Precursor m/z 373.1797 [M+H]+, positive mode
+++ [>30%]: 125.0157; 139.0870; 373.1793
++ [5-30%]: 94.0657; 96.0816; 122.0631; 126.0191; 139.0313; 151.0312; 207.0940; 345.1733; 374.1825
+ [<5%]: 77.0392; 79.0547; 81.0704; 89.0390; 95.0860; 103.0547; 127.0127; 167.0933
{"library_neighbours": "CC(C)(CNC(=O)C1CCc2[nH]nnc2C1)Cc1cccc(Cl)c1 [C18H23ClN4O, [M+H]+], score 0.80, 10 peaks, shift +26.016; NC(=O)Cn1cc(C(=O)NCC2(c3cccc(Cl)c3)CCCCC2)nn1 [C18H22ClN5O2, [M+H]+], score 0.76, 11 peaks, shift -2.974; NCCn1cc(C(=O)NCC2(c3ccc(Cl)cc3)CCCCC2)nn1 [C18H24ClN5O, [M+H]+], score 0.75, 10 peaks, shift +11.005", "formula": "C20H25ClN4O", "rdbe": "10", "smiles": "C1CCCCC1C(NC(=O)C1CCc2[nH]nnc2C1)c1cccc(Cl)c1", "instrument": "Bruker timsTOF Pro 2", "collision_energy": "20/40/60 eV combined", "ccs": "193.2"}
